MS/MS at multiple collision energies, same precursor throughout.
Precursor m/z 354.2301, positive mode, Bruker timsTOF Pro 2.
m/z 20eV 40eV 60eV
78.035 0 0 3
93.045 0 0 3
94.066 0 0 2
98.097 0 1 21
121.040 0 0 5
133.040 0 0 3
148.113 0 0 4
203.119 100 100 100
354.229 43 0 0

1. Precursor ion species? [M+H]+
2. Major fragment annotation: 203.119 C12H15N2O+, 98.097 C6H12N+
3. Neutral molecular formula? C20H27N5O
4. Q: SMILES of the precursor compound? O=C(c1ccc(N2CCCCCC2)nc1)N1CCCC(c2ccn[nH]2)C1
